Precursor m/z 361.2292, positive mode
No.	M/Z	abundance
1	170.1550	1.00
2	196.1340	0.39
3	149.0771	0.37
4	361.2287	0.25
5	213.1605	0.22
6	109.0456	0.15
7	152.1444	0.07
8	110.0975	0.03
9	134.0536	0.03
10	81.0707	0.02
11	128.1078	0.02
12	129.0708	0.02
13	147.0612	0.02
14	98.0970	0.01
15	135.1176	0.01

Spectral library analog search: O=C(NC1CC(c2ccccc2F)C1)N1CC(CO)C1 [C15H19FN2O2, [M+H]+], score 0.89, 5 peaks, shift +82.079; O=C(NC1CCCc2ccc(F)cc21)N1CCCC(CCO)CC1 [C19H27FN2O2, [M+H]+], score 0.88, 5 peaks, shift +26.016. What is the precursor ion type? [M+H]+. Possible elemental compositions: C18H30F2N2O3 (-1.5 ppm), C21H29FN2O2 (+1.7 ppm), C16H30ClFN6 (+4.1 ppm); 31 CHNOPSFCl formulas within 10 ppm. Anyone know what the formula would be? C21H29FN2O2. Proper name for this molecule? N-(5-fluoro-1,2,3,4-tetrahydronaphthalen-1-yl)-4-(oxan-2-yl)piperidine-1-carboxamide. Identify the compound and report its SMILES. O=C(NC1CCCc2c(F)cccc21)N1CCC(C2CCCCO2)CC1. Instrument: Bruker timsTOF Pro 2. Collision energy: 20/40/60 eV combined. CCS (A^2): 191.4.
